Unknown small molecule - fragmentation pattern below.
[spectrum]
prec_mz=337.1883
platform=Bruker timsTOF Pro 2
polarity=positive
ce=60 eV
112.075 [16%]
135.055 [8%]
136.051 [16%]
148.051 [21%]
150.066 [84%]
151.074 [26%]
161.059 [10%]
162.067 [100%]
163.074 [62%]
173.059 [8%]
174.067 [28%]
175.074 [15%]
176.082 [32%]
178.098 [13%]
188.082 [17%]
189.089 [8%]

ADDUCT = [M+H]+
FORMULA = C16H24N4O4
SMILES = CCOCC(=O)Nc1ccc(OC)nc1N1CCN(C(C)=O)CC1
NAME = N-[2-(4-acetylpiperazin-1-yl)-6-methoxypyridin-3-yl]-2-ethoxyacetamide
